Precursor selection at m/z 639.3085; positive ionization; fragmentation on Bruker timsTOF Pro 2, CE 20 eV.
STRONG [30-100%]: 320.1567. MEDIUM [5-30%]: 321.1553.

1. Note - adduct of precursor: [2M+H]+
2. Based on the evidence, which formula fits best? C17H19F2N3O
3. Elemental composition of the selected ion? C34H39F4N6O2+
4. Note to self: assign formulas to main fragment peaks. 320.1567 C17H20F2N3O+
